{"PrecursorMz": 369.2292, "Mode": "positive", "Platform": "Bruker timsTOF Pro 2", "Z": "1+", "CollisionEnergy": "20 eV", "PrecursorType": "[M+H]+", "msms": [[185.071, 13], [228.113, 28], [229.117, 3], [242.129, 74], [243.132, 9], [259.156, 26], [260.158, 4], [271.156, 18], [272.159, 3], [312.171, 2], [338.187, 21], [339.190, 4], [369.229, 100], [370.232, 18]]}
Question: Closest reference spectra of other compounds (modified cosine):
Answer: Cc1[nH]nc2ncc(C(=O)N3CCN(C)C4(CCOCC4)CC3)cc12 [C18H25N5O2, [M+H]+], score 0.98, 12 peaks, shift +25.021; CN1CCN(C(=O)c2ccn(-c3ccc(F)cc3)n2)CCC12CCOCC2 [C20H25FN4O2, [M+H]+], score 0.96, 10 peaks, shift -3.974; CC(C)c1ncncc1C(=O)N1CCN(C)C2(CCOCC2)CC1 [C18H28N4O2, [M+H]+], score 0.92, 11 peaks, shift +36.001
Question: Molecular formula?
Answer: C21H28N4O2
Question: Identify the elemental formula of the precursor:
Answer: C21H29N4O2+
Question: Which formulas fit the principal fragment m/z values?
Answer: 259.156 C14H19N4O+; 242.129 C14H16N3O+; 228.113 C13H14N3O+
Question: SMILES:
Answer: Cc1ccn(-c2ccc(C(=O)N3CCN(C)C4(CCOCC4)CC3)cc2)n1
